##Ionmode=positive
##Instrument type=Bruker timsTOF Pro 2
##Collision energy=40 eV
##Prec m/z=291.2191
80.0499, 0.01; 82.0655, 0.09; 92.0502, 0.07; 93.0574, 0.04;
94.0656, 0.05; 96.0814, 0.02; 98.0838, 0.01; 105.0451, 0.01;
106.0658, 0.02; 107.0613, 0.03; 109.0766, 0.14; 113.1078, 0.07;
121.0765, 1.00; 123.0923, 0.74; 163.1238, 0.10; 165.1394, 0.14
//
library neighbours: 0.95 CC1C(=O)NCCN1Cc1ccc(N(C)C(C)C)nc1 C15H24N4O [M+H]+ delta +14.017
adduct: [M+H]+
candidate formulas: C14H31N2O2P (-1.7 ppm), C16H26N4O (+4.0 ppm), C13H30N4OS (-7.6 ppm); 8 CHNOPSFCl formulas within 10 ppm
formula: C16H26N4O
rdbe: 6
smiles: CC1C(=O)N(C)CCN1Cc1ccc(N(C)C(C)C)nc1
